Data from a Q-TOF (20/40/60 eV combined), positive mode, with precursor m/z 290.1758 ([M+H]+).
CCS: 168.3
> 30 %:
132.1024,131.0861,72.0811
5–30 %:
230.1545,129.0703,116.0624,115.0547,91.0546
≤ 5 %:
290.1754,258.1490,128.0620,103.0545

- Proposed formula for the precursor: C17H24NO3+
- What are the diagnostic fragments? 91.0546 = benzyl/tropylium; 72.0811 = valine immonium
- Give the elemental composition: C17H23NO3
- Canonical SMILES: C1Cc2ccc(CC(=O)NC(C(=O)OC)C(C)C)cc2C1
